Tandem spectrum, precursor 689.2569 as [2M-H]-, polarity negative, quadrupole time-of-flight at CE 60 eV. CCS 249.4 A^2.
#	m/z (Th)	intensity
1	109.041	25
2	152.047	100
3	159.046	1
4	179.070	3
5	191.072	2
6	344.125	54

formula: C17H19N3O5
precursor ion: C34H37N6O10-
smiles: COc1ccccc1CC(CNC(=O)c1ccc(=O)n(C)n1)C(=O)O
